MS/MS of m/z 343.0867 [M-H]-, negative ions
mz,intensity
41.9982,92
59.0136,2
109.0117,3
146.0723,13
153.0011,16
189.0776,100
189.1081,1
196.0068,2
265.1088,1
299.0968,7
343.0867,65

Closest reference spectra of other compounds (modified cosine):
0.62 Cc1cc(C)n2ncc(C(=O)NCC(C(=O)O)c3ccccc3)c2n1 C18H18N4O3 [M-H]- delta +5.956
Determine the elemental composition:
C16H16N4O3S
Elemental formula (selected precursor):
C16H15N4O3S-
Diagnostic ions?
41.9982 = cyanate
Substructures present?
carboxylic acid, amide, thiophene, pyrazole, pyrimidine
Please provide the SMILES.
Cc1cc2ncc(C(=O)NC(CC(=O)O)c3cccs3)c(C)n2n1
Instrument:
Orbitrap ID-X
Energy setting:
merged NCE 20/30/60
